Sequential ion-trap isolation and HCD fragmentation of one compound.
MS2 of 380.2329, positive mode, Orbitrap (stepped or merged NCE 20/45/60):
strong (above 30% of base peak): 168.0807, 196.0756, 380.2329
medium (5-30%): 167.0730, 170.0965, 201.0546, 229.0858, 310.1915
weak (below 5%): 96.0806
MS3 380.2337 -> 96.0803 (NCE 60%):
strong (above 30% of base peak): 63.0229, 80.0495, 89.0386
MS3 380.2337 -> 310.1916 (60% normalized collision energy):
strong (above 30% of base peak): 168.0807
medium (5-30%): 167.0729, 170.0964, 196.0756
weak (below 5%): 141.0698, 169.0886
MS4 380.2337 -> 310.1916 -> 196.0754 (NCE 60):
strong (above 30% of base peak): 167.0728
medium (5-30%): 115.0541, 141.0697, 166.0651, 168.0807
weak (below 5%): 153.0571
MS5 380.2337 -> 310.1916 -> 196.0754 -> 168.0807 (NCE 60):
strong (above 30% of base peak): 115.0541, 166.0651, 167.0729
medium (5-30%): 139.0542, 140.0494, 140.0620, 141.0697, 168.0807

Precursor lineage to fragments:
C23H30N3O2+ -(C17H20N2O2)-> C6H10N+
C23H30N3O2+ -(C4H6O)-> C19H24N3O+ -(C6H14N2)-> C13H10NO+ -(CO)-> C12H10N+
1. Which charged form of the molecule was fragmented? [M+H]+
2. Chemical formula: C23H29N3O2
3. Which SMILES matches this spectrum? O=C(NCC1CCCN(C(=O)c2c3c(nc4ccccc24)CCC3)C1)C(C)C
